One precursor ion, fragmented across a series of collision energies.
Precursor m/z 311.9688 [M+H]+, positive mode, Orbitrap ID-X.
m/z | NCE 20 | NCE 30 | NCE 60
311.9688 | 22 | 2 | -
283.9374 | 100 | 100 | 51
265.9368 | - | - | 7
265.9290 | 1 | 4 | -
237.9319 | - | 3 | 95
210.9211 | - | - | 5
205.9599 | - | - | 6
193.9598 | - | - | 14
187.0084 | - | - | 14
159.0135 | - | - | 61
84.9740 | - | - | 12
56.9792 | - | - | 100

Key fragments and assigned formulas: 283.9374 C10H7BrNO2S+; 237.9319 C9H5BrNS+; 187.0084 C10H5NOS+; 159.0135 C9H5NS+
Neutral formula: C12H10BrNO2S
Structure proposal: CCOC(=O)c1csc(-c2ccccc2Br)n1
